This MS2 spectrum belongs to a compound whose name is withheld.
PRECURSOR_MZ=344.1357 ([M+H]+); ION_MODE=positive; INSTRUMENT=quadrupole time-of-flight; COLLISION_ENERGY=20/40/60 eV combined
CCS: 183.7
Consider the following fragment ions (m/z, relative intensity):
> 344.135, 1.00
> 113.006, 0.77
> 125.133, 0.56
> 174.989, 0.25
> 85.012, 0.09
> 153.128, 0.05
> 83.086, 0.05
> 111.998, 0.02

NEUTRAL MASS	343.1276
PRECURSOR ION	C16H26NO3S2+
FRAGMENTS	174.989 C6H7O2S2+, 153.128 C10H17O+, 125.133 C9H17+, 85.012 C4H5S+, 83.086 C6H11+
FORMULA	C16H25NO3S2
RDBE	5
GROUPS	amide, thiophene
SMILES	CC1CCC(C)(C(=O)NCc2ccc(S(C)(=O)=O)s2)C1(C)C
